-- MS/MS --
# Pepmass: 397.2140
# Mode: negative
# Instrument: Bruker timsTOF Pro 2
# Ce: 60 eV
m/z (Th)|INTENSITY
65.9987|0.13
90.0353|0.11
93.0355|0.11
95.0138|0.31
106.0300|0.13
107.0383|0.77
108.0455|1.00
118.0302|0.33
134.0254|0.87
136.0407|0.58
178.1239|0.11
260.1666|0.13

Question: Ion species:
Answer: [M-H]-
Question: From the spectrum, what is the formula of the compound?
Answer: C23H30N2O4
Question: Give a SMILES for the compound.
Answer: CC(C)C(NC(=O)C12CC3CC(CC(C3)C1)C2)C(=O)Nc1ccc2c(c1)OCO2
